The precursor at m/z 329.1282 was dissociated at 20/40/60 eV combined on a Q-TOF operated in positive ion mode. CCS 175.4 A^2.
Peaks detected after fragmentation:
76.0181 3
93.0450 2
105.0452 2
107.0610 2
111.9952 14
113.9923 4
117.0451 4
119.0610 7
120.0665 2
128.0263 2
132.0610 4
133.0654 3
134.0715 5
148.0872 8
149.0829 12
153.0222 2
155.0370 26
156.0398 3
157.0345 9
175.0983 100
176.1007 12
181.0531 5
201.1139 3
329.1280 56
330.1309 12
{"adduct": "[M+H]+", "formula": "C16H17ClN6", "smiles": "Cc1nnc(N2CCN(c3ccc(Cl)cn3)CC2)c(C#N)c1C", "name": "3-[4-(5-chloropyridin-2-yl)piperazin-1-yl]-5,6-dimethylpyridazine-4-carbonitrile"}
